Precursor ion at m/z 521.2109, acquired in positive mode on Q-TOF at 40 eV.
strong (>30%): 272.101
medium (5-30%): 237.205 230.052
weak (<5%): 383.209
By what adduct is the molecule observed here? [2M+Na]+. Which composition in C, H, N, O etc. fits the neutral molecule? C12H15N3O3. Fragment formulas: 272.101 C12H15N3NaO3+.
